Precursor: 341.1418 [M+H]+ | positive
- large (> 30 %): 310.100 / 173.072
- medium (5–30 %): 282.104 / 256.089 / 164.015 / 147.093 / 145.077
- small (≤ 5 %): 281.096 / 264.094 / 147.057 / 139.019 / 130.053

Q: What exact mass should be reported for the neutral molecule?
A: 340.1336
Q: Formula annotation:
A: C18H17FN4O2
Q: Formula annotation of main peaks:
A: 310.100 C17H13FN3O2+; 282.104 C16H13FN3O+; 164.015 C8H3FNO2+
Q: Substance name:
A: N-[4-fluoro-3-(methylcarbamoyl)phenyl]-1,2-dimethyl-1H-1,3-benzodiazole-5-carboxamide
Q: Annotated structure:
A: CNC(=O)c1cc(NC(=O)c2ccc3c(c2)nc(C)n3C)ccc1F
Q: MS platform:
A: Bruker timsTOF Pro 2
Q: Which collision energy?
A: 40 eV
Q: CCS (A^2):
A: 178.0
